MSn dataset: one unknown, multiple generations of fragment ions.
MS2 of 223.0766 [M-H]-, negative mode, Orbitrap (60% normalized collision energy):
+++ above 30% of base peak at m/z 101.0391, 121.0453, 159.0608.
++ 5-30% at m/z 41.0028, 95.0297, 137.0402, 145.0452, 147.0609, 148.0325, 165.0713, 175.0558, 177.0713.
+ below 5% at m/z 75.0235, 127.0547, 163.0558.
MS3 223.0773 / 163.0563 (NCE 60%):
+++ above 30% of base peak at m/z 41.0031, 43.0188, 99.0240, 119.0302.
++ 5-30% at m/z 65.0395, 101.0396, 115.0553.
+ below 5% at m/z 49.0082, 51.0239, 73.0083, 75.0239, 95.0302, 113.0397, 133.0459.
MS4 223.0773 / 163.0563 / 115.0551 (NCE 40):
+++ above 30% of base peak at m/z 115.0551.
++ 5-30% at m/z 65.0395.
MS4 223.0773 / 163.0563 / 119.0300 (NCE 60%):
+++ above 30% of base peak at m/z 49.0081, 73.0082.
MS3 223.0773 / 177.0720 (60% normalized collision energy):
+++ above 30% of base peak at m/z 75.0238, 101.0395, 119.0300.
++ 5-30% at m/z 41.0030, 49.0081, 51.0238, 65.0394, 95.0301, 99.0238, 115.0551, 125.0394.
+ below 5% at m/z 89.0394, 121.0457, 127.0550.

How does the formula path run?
C12H12FO3-, minus C2H4O2 gives C10H8FO-, minus CHFO gives C9H7-
C12H12FO3-, minus C2H4O2 gives C10H8FO-, minus C2H4O gives C8H4F-
C12H12FO3-, minus CH2O2 gives C11H10FO-
{"formula": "C12H13FO3", "smiles": "O=C(O)C1(c2cccc(F)c2)CCOCC1"}
